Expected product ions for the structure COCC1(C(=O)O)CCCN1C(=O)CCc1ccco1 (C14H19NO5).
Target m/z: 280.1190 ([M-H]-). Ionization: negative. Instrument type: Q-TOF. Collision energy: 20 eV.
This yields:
m/z 82.0662,5.6 C5H8N-; 93.0345,3.9 C6H5O-; 121.0293,100.0 C7H5O2-; 158.0820,36.2 C7H12NO3-; 204.1035,60.8 C12H14NO2-; 280.1194,18.5 C14H18NO5-.
CCS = 165.8
